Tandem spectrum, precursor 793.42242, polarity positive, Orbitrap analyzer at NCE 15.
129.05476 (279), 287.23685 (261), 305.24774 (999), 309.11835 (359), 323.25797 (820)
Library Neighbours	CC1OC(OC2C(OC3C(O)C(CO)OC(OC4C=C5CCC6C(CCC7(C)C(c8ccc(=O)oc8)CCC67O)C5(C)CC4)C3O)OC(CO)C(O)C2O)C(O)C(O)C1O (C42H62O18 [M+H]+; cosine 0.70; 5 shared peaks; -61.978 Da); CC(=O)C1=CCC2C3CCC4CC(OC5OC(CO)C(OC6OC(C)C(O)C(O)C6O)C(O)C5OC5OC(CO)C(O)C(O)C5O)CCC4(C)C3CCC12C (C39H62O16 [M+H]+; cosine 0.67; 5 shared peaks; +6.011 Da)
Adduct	[M+H]+
Formula	C38H64O17
Fragments	323.25797 C20H35O3+; 309.11835 C12H21O9+; 305.24774 C20H33O2+; 287.23685 C20H31O+; 129.05476 C6H9O3+
Rdbe	7
Groups	alcohol; glycoside
Smiles	CC1OC(OC2C(CO)OC(OC3CCC4(C)C5CCC(C)(C(CO)OC6OC(CO)C(O)C(O)C6O)CC5=CCC4C3(C)C)C(O)C2O)C(O)C(O)C1O
